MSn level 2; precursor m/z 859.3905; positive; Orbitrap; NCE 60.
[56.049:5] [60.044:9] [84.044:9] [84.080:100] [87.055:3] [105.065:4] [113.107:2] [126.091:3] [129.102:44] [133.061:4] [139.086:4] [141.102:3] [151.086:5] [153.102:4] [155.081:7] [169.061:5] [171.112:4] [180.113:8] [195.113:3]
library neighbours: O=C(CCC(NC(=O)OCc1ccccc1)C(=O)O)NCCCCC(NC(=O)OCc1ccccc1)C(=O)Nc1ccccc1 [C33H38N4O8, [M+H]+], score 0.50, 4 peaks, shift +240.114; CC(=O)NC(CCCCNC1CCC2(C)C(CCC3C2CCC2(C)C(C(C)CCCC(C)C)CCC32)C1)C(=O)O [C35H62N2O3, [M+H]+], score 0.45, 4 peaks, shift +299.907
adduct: [M+H]+
formula: C33H54N12O15
groups: carboxylic acid; amide; lactam; alcohol; primary amine
name: Nonathymulin
smiles: CC(NC(=O)C1CCC(=O)N1)C(=O)NC(CCCCN)C(=O)NC(CO)C(=O)NC(CCC(N)=O)C(=O)NCC(=O)NCC(=O)NC(CO)C(=O)NC(CC(N)=O)C(=O)O
